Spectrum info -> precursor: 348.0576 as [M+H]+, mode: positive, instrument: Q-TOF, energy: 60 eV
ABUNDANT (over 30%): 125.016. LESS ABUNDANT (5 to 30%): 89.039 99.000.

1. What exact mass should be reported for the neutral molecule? 347.0495
2. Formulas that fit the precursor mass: C16H14ClN3O2S (+2.3 ppm), C8H12F3N5O5S (-2.3 ppm), C13H13Cl2F2N5 (-3.7 ppm); 107 CHNOPSFCl formulas within 10 ppm
3. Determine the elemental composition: C16H14ClN3O2S
4. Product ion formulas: 125.016 C7H6Cl+; 89.039 C7H5+
5. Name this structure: N-[(4-chlorophenyl)methyl]-6-methanesulfonylquinazolin-4-amine
6. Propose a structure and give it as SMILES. n1cnc2ccc(S(C)(=O)=O)cc2c1NCc1ccc(Cl)cc1
